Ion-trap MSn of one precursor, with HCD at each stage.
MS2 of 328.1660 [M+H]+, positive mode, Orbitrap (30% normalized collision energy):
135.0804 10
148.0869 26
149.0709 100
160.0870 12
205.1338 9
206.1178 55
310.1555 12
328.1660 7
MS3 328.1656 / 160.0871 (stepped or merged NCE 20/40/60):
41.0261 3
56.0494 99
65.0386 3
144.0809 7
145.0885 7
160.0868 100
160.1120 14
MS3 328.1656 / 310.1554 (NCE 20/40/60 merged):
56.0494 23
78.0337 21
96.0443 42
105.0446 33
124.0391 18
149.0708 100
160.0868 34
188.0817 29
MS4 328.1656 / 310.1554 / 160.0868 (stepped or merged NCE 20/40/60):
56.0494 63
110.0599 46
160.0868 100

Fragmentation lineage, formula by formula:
C18H22N3O3+, minus C9H12O3 gives C9H10N3+
C18H22N3O3+, minus H2O gives C18H20N3O2+, minus C9H10O2 gives C9H10N3+
Composition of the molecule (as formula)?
C18H21N3O3
Compound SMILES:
Cc1ccc(OCC(=O)NCCNC(=O)c2ccccn2)cc1C
